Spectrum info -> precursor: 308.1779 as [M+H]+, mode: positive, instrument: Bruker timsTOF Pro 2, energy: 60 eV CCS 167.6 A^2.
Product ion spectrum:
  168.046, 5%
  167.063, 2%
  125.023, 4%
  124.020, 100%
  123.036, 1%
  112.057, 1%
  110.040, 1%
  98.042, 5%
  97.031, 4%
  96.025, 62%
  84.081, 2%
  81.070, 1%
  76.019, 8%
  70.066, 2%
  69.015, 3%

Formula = C16H22FN3O2
Rdbe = 7
Groups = amide; tertiary amine; pyridine; morpholine; aryl fluoride
Smiles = CN(CC1CC1)CC1CN(C(=O)c2ccncc2F)CCO1
